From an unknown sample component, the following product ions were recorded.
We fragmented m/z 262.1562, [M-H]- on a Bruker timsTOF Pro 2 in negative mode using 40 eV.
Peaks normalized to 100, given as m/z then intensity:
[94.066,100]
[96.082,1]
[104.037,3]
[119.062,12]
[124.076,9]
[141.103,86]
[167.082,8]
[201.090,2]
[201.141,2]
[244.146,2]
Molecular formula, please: C14H21N3O2
Identified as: N-(1-carbamoylcyclohexyl)-2-ethyl-1H-pyrrole-3-carboxamide
Candidate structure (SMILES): CCc1[nH]ccc1C(=O)NC1(C(N)=O)CCCCC1
